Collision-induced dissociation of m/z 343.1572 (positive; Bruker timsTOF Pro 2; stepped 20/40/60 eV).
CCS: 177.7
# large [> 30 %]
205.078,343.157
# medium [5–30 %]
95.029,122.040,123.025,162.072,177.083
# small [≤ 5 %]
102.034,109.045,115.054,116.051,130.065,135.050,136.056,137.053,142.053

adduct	[M+H]+
neutral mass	342.1492
fragments	205.078 C11H10FN2O+; 177.083 C10H10FN2+; 95.029 C6H4F+
formula	C18H19FN4O2
smiles	CCC(C)(C#N)C(=O)N1CC(C)(c2nnc(-c3ccccc3F)o2)C1
